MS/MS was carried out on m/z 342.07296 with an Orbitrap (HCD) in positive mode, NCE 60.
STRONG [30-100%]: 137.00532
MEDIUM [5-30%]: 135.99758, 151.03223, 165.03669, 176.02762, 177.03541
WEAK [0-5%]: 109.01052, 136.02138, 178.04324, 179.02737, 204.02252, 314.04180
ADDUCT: [M+H]+
NEUTRAL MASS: 341.0657
FORMULA: C17H15N3OS2
SMILES: CCSc1ccc(C(=O)Nc2nc(-c3cccnc3)cs2)cc1
